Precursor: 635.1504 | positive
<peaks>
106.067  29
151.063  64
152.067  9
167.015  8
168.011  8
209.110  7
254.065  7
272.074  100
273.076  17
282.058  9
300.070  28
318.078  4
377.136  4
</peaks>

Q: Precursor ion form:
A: [2M+H]+
Q: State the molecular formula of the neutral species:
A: C16H15NO4S
Q: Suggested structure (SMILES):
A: C=Cc1ccc(S(=O)(=O)Nc2cccc(CC(=O)O)c2)cc1
Q: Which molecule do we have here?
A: 2-[3-(4-ethenylbenzenesulfonamido)phenyl]acetic acid
Q: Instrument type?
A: Bruker timsTOF Pro 2
Q: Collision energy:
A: 40 eV
Q: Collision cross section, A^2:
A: 233.6
